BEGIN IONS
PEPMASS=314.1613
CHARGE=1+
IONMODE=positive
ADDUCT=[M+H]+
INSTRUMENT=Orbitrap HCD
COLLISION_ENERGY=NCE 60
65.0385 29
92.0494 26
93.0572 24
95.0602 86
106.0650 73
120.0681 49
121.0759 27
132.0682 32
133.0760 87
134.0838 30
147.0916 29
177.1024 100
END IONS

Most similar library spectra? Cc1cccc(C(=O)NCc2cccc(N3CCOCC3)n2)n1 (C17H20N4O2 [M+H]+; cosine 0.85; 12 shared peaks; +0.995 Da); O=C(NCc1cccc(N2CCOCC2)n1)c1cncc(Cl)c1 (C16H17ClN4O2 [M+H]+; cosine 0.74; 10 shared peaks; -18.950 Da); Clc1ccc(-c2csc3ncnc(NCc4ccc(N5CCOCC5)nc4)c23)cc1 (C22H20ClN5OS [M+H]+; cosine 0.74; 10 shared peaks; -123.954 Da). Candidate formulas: C8H21ClFN9O (-0.4 ppm), C16H19N5O2 (+0.5 ppm), C16H27NOS2 (+2.0 ppm); 13 CHNOPSFCl formulas within 5 ppm. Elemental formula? C16H19N5O2. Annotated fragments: 177.1024 C10H13N2O+, 133.0760 C8H9N2+, 132.0682 C8H8N2+, 120.0681 C7H8N2+, 95.0602 C5H7N2+. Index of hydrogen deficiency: 10. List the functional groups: amide, pyridine, morpholine. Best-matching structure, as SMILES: Cc1cc(C(=O)NCc2cccc(N3CCOCC3)n2)cnn1.
